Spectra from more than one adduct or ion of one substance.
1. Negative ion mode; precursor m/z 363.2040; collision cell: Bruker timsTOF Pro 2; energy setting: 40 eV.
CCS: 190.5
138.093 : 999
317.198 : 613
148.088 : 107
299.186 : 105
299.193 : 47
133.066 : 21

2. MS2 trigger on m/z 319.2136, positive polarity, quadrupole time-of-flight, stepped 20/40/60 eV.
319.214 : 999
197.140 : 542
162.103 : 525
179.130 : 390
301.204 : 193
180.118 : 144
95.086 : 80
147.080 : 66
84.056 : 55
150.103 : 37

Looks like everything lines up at 318.2058 from 363.2040 as [M+HCOO]-; 318.2063 from 319.2136 as [M+H]+ neutral.
Question: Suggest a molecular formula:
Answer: C17H26N4O2
Question: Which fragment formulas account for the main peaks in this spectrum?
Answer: from the [M+H]+ precursor, 301.204 C17H25N4O+; 197.140 C9H17N4O+; 179.130 C9H15N4+; 162.103 C9H12N3+; 95.086 C7H11+
Question: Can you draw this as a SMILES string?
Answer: Cn1cnnc1C1CC(O)C(CNC(=O)C2CC3(CCC3)C2)C1
Question: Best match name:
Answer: N-{[(1R,2R,4S)-2-hydroxy-4-(4-methyl-4H-1,2,4-triazol-3-yl)cyclopentyl]methyl}spiro[3.3]heptane-2-carboxamide
